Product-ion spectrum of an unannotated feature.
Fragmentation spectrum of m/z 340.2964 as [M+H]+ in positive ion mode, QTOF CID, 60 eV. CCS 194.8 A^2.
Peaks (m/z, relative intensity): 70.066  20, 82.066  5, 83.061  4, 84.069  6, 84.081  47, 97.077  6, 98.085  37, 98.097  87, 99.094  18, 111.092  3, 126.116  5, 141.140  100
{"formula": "C19H37N3O2", "smiles": "CCC1(CC)C(NC(=O)CCN2CCN(C(C)C)CC2)CC1OC"}
